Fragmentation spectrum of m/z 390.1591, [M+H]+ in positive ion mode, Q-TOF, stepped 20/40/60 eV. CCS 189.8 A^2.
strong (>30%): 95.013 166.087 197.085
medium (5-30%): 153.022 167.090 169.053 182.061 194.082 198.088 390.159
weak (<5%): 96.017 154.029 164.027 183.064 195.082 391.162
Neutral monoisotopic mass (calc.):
389.1506
Report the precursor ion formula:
C20H25ClN3O3+
Which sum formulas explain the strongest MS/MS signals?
197.085 C10H14ClN2+, 194.082 C10H12NO3+, 169.053 C8H10ClN2+, 166.087 C9H12NO2+, 153.022 C7H6ClN2+, 95.013 C5H3O2+
m/z 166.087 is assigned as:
C9H12NO2+
To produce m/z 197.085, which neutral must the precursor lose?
C10H11NO3
So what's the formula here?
C20H24ClN3O3
Unsaturation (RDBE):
10
Functional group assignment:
amide; aniline nitrogen; benzene ring; furan; aryl chloride
Annotation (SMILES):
CC(C)C(NC(=O)c1ccco1)C(=O)N1CCCN(C)c2ccc(Cl)cc21
